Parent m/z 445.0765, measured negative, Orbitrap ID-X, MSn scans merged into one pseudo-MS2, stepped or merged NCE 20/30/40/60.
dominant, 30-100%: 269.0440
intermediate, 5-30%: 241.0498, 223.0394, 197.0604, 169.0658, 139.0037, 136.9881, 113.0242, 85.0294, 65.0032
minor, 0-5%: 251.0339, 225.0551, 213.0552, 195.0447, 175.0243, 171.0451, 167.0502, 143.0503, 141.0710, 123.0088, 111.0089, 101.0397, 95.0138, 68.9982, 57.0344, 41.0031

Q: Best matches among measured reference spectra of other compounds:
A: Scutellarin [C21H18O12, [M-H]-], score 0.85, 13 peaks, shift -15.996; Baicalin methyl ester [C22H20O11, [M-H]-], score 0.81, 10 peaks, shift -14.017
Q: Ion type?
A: [M-H]-
Q: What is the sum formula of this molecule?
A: C21H18O11
Q: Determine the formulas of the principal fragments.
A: 139.0037 C6H3O4-, 136.9881 C6HO4-, 113.0242 C5H5O3-, 85.0294 C4H5O2-, 65.0032 C4HO-
Q: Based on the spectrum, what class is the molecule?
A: Flavonoids / Flavonoid glycosides
Q: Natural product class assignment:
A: Shikimates and Phenylpropanoids; Flavonoids; Flavones
Q: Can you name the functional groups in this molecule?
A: carboxylic acid, phenol, alcohol, glycoside, benzene ring
Q: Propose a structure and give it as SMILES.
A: O=C(O)C1OC(Oc2cc3oc(-c4ccccc4)cc(=O)c3c(O)c2O)C(O)C(O)C1O
Q: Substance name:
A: Baicalin
